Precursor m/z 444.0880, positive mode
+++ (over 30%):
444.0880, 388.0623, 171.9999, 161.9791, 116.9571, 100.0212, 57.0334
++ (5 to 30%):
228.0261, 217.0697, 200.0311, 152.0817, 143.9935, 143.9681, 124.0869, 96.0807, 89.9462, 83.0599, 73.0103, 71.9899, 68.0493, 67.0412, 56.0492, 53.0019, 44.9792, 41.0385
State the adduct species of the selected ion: [M+H]+. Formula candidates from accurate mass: C17H16ClF2N5O5 (-0.2 ppm), C16H16F3N7OS2 (-0.6 ppm), C23H19F2NO2S2 (-4.1 ppm), C12H24F2NO10PS (-4.4 ppm); 147 CHNOPSFCl formulas within 5 ppm. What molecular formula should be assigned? C16H16F3N7OS2. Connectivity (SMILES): c12nnc(C(F)(F)F)n1nc(Sc1nnc(N(C(=O)CC)C3CC3)s1)c(C)c2C. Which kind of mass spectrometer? Orbitrap ID-X. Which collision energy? NCE 15/20/30/60 merged.
